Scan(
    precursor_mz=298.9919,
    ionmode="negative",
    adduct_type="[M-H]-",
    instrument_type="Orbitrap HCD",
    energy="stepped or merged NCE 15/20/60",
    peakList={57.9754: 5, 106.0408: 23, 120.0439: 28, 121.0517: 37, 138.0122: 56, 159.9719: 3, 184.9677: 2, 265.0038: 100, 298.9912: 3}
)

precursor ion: C11H9Cl2N4S-
formula: C11H10Cl2N4S
smiles: Cc1cc2n(n1)SC(Nc1cc(Cl)ccc1Cl)N2
